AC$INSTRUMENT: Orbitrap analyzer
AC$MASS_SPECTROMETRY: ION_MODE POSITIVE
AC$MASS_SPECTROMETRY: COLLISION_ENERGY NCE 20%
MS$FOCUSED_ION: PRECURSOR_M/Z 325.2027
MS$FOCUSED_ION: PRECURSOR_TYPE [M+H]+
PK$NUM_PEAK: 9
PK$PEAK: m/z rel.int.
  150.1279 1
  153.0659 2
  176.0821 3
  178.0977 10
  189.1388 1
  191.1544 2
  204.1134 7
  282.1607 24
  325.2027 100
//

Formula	C19H24N4O
Groups	amide, aniline nitrogen, benzene ring, piperazine, pyrazole
Name	1-(3-CYCLOPROPYL-1H-PYRAZOLE-5-CARBONYL)-4-(2,3-DIMETHYLPHENYL)PIPERAZINE
Smiles	Cc1cccc(N2CCN(C(=O)c3cc(C4CC4)[nH]n3)CC2)c1C
